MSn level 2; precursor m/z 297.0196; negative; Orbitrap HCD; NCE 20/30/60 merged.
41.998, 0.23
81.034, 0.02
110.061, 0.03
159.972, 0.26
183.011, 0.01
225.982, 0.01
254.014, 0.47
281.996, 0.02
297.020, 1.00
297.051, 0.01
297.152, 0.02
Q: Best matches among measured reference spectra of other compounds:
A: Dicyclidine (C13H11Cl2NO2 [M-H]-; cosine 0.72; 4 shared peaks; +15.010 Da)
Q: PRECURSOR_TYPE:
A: [M-H]-
Q: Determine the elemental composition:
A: C13H12Cl2N2O2
Q: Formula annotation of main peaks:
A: 254.014 C12H10Cl2NO-, 159.972 C6H4Cl2N-, 110.061 C6H8NO-, 41.998 CNO-
Q: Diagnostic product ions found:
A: 41.998 = cyanate
Q: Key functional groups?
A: imide; urea; benzene ring; aryl chloride
Q: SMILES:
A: CC1(C2CC2)NC(=O)N(c2cc(Cl)cc(Cl)c2)C1=O
